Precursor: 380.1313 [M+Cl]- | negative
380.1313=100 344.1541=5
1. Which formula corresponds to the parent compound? C17H23N5OS
2. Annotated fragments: 344.1541 C17H22N5OS-
3. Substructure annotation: amide, thioether, benzene ring
4. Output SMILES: CC1CCCCC1NC(=O)CSc1nnc(-c2ccccc2)n1N
5. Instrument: Orbitrap ID-X
6. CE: merged NCE 15/20/60
